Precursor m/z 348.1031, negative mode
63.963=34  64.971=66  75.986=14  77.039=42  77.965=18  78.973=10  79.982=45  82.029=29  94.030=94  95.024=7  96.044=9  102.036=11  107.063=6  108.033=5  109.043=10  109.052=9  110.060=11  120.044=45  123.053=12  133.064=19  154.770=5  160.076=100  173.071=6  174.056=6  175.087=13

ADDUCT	[M-H]-
FORMULA	C16H19N3O4S
GROUPS	amide, sulfonamide, benzene ring
SMILES	CCc1cc(CNS(=O)(=O)C2CN(C(=O)c3ccccc3)C2)on1
INSTRUMENT	Bruker timsTOF Pro 2
COLLISION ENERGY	60 eV
CCS	186.2
